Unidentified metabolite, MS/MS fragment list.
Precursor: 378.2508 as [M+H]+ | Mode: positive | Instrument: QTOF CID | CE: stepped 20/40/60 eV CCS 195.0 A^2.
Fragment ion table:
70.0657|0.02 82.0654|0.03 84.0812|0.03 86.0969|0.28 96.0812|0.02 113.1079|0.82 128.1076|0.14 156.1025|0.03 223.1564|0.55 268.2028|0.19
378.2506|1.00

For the [M+H]+ case the neutral comes to 378.2508 - 1.0073 = 377.2435 Da.
Within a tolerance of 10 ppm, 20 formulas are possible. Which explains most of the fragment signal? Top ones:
C16H32FN5O4 -0.8 ppm, 100%
C17H36N3O4P -2.2 ppm, 100%
C19H31N5O3 +2.2 ppm, 100%
C14H32ClN9O +4.5 ppm, 100%
C13H32N9O2P +4.9 ppm, 100%
Result: C19H31N5O3 (+2.2 ppm, RDBE 7). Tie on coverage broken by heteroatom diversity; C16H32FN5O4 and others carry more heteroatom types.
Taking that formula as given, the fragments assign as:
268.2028 C14H26N3O2+, loss of C5H6N2O
223.1564 C11H19N4O+, loss of C8H13NO2
128.1076 C7H14NO+, loss of C12H18N4O2
113.1079 C6H13N2+, loss of C13H19N3O3
86.0969 C5H12N+, loss of C14H20N4O3; leucine/isoleucine immonium
84.0812 C5H10N+, loss of C14H22N4O3
Give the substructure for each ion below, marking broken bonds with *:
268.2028 *CN1CCCN(C(=O)C(CC(C)C)NC(C)=O)CC1
223.1564 *N1CCCN(Cc2noc(C3CC3)n2)CC1
128.1076 *C(CC(C)C)NC(C)=O
113.1079 *CN1CCCN(*)CC1
Hence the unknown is CC(=O)NC(CC(C)C)C(=O)N1CCCN(Cc2noc(C3CC3)n2)CC1, corresponding to C19H31N5O3.
